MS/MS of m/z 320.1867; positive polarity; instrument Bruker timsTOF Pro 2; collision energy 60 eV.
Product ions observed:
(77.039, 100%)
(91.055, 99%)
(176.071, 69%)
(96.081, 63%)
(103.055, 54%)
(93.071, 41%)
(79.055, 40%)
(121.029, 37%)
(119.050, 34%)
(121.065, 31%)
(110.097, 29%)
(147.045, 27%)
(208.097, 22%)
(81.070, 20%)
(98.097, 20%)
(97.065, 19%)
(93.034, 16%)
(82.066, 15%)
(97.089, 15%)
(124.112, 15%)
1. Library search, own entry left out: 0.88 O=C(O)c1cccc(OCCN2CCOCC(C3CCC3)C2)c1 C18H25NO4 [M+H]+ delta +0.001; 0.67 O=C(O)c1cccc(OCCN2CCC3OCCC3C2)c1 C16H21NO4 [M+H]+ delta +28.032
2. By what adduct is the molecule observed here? [M+H]+
3. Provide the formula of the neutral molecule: C18H25NO4
4. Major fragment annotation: 176.071 C10H10NO2+; 103.055 C8H7+; 96.081 C6H10N+; 91.055 C7H7+; 77.039 C6H5+
5. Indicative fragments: 77.039 = phenyl
6. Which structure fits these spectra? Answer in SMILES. O=C(O)c1cccc(OCCN2CCCC2C2CCCOC2)c1
